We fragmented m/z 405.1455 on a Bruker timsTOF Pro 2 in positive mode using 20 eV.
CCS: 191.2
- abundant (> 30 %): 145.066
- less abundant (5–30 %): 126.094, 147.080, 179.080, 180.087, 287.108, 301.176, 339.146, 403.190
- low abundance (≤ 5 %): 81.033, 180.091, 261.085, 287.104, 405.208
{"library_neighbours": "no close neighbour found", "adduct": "[M+H]+", "neutral_mass": "404.1372", "formula": "C23H20N2O5", "smiles": "CC(NC(=O)COc1cccc(NC(=O)c2ccco2)c1)c1cc2ccccc2o1", "name": "N-[3-({[1-(1-benzofuran-2-yl)ethyl]carbamoyl}methoxy)phenyl]furan-2-carboxamide"}
